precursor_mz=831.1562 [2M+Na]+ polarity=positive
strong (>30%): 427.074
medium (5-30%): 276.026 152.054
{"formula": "C17H19F3N2O2S2", "smiles": "Cc1nc2c(s1)C(N(C)S(=O)(=O)c1ccc(C(F)(F)F)c(C)c1)CCC2", "instrument": "Bruker timsTOF Pro 2", "collision_energy": "40 eV", "ccs": "278.7"}
